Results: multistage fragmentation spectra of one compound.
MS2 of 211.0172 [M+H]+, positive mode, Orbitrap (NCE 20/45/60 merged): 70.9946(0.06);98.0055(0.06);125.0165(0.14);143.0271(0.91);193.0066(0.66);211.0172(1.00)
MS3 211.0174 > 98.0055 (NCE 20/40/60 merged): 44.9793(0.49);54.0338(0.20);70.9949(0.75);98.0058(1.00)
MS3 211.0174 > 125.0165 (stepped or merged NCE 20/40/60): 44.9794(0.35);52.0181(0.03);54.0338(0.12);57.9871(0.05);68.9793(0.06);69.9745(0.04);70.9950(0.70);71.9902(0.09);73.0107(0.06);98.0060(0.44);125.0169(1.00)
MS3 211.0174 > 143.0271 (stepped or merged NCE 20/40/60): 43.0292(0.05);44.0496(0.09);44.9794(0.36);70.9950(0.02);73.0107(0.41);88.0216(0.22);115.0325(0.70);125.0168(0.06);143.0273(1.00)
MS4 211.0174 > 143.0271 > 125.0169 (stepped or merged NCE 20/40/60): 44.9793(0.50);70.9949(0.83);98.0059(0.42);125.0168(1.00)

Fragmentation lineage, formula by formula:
C8H7N2O3S+ -(C3H2O3)-> C5H5N2S+
Formula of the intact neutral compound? C8H6N2O3S
What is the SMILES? Cc1csc2ncc(C(=O)O)c(=O)n12
